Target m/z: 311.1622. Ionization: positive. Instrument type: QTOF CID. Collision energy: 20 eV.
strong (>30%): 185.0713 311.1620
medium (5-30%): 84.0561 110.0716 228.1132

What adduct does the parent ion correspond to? [M+H]+
Possible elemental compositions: C8H20ClFN10 (+1.4 ppm), C16H18N6O (+2.3 ppm), C14H23N4O2P (-3.0 ppm), C20H22O3 (-6.4 ppm); 33 CHNOPSFCl formulas within 10 ppm
Provide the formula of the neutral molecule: C16H18N6O
Predicted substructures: amide; benzene ring; pyrazole
What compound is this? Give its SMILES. O=C(NC(C)c1nncn1C)c1nn(-c2ccccc2)cc1C
